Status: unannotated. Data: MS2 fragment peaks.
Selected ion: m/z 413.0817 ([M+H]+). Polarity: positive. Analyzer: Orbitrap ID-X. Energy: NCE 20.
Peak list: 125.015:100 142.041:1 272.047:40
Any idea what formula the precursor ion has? C22H19Cl2N2O2+
Which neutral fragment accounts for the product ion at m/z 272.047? C7H8ClN
Give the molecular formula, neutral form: C22H18Cl2N2O2
Hydrogen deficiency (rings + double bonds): 14
Key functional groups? amide; benzene ring; aryl chloride
In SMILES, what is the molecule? O=C(NCc1ccc(Cl)cc1)c1ccccc1C(=O)NCc1ccc(Cl)cc1
